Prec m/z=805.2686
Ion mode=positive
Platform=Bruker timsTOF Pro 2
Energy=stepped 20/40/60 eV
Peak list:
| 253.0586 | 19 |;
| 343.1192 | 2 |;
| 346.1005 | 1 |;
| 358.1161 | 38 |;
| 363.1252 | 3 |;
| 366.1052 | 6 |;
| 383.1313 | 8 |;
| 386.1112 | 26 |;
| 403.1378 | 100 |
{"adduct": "[2M+H]+", "formula": "C20H17F3N4O2", "fragments": "403.1378 C20H18F3N4O2+; 386.1112 C20H15F3N3O2+; 383.1313 C20H17F2N4O2+; 358.1161 C19H15F3N3O+; 253.0586 C12H8F3N2O+", "rdbe": "13", "smiles": "Cc1ccccc1-n1ncc(C(=O)Nc2ccc(CC(N)=O)cc2)c1C(F)(F)F"}
